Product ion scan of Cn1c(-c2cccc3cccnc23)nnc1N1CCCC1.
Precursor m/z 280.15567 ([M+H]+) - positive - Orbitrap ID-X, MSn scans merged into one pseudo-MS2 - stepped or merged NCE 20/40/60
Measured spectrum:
masses = [69.04467, 70.06509, 89.03850, 111.09168, 115.05419, 128.04941, 134.06000, 140.04942, 141.05724, 142.06515, 143.06038, 154.06505, 155.06032, 168.06828, 169.06352, 182.08409, 183.09179, 184.08705, 280.15586]
heights = [10, 4, 6, 11, 9, 8, 4, 4, 9, 31, 5, 5, 31, 19, 11, 6, 12, 13, 100]
annotation = ["", "C4H8N+", "", "", "", "C9H6N+", "", "", "", "", "", "", "", "", "", "", "", "", "C16H18N5+"]
